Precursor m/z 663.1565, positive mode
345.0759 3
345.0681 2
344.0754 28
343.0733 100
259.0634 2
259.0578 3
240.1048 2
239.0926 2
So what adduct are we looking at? [2M+Na]+. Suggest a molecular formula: C15H16N2O4S. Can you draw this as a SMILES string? CCc1ccc(C(=O)N2CCc3ccc(S(N)(=O)=O)cc32)o1. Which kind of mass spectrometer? Bruker timsTOF Pro 2. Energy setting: 60 eV. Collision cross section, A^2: 246.9.
